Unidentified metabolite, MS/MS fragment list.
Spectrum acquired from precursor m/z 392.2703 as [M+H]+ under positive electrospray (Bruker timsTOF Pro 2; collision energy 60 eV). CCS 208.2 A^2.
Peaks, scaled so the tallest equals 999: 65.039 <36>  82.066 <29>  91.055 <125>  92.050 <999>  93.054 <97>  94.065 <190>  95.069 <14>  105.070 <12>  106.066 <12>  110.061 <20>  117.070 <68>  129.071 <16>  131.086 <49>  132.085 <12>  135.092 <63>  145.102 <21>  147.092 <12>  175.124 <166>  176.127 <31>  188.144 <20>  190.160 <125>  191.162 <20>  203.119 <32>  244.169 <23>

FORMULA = C25H33N3O
SMILES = O=C(C1CCCN(Cc2cccnc2)C1)N1CCC(CCc2ccccc2)CC1
